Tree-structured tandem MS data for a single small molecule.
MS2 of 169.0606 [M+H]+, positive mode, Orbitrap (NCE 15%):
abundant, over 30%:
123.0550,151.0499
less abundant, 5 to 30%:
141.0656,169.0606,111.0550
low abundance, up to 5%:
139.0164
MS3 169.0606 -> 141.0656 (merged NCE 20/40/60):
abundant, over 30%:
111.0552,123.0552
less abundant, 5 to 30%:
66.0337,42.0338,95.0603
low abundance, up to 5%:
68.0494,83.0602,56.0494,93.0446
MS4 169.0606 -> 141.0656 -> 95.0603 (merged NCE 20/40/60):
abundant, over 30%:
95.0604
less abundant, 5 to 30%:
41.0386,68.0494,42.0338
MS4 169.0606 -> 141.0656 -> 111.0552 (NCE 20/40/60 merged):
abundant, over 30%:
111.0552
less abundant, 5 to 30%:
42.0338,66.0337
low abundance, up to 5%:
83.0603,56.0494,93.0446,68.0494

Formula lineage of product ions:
C7H9N2O3+ -(CO)-> C6H9N2O2+ -(CH2O2)-> C5H7N2+
C7H9N2O3+ -(CO)-> C6H9N2O2+ -(CH2O)-> C5H7N2O+
formula: C7H8N2O3
smiles: Cc1ccc(=O)n(CC(=O)O)n1
